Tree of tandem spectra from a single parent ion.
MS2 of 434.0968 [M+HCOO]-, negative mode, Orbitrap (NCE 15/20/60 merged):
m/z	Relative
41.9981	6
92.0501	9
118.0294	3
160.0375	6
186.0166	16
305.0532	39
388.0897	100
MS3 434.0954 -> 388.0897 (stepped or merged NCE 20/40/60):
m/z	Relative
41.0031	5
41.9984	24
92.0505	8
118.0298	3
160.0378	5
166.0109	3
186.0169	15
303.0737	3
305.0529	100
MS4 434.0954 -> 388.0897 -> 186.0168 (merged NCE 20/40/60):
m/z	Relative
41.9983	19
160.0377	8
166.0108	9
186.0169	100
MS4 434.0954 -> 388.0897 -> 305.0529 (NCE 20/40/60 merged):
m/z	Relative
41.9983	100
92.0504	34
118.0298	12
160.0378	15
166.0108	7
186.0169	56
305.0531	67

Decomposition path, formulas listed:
C20H15F3N3O5- -(CH2O2)-> C19H13F3N3O3- -(C11H10N2O2)-> C8H3F3NO-
Neutral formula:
C19H14F3N3O3
Canonical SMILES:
Cc1cc(C(=O)Nc2cccc(C(=O)Nc3cccc(C(F)(F)F)c3)c2)on1
